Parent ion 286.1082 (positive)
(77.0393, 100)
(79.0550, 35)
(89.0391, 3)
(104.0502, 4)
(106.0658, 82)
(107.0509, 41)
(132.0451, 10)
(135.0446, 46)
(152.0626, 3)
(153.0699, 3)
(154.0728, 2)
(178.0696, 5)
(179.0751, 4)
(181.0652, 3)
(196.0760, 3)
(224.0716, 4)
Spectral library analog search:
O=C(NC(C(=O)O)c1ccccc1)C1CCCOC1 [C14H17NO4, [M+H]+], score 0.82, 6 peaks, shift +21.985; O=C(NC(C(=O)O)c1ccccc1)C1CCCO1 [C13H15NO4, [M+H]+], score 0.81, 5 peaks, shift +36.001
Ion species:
[M+H]+
Formulas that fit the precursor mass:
C17H11N5 (-1.8 ppm), C16H15NO4 (+2.9 ppm), C11H21F2NOS2 (-8.2 ppm); 32 CHNOPSFCl formulas within 10 ppm
Formula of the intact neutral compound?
C16H15NO4
Note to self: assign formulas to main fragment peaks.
135.0446 C8H7O2+; 107.0509 C7H7O+; 106.0658 C7H8N+; 79.0550 C6H7+; 77.0393 C6H5+
Which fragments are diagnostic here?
77.0393 = phenyl
What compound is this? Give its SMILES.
Cc1ccc(C(=O)Nc2cccc(CC(=O)O)c2)c(O)c1
Instrument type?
Bruker timsTOF Pro 2
Which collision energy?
60 eV
CCS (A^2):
166.5
